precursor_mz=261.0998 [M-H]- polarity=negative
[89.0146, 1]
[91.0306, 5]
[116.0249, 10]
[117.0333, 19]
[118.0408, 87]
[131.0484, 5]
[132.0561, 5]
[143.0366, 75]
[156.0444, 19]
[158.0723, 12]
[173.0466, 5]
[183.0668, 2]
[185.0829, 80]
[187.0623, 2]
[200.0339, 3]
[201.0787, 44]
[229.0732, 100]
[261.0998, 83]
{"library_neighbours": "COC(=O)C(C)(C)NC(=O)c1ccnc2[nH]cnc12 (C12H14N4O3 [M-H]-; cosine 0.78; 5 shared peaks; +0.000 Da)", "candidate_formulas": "C7H17F3N4OS (-1.7 ppm), C12H14N4O3 (+1.9 ppm), C10H19N2O4P (-4.5 ppm); 16 CHNOPSFCl formulas within 10 ppm", "formula": "C12H14N4O3", "precursor_ion": "C12H13N4O3-", "fragments": "229.0732 C11H9N4O2-, 185.0829 C10H9N4-, 118.0408 C6H4N3-", "neutral_losses": "CH4O (methanol) to 229.0732", "smiles": "c1(C(=O)NC(CC)C(=O)OC)ccnc2[nH]cnc12", "instrument": "Bruker timsTOF Pro 2", "collision_energy": "20/40/60 eV combined", "ccs": "160.7"}
